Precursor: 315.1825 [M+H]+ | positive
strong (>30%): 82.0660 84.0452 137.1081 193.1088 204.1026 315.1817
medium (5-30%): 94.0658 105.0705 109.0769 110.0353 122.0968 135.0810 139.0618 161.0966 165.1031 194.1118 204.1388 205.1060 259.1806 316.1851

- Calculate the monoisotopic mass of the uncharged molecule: 314.1743
- Best-fit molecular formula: C17H22N4O2
- Please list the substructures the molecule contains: amide; benzene ring; piperidine
- Structure, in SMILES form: Cc1cccc(C)c1OC1CCN(C(=O)c2cn(C)nn2)CC1
- Which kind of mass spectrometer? Bruker timsTOF Pro 2
- Energy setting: 20 eV
- CCS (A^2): 176.9
